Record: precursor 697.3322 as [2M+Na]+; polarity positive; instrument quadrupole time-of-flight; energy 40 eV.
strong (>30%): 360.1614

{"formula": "C18H27NO3S", "fragments": "360.1614 C18H27NNaO3S+"}
